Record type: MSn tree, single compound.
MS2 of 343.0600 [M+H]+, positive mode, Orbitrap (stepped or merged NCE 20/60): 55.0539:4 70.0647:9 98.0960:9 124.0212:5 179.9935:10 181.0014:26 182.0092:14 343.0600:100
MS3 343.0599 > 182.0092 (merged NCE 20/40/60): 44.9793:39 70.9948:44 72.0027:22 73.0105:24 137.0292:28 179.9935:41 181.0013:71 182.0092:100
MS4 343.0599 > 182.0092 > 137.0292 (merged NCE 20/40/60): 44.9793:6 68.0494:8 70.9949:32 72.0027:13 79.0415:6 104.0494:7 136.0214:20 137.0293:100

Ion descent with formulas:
C14H19N2O2S3+ -(C6H11NO2S)-> C8H8NS2+ -(CHS)-> C7H7NS+
Elemental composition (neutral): C14H18N2O2S3. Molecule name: 1-{[4-(4-METHYL-1,3-THIAZOL-2-YL)THIOPHEN-2-YL]SULFONYL}AZEPANE. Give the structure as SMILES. c1sc(S(=O)(=O)N2CCCCCC2)cc1-c1nc(C)cs1.
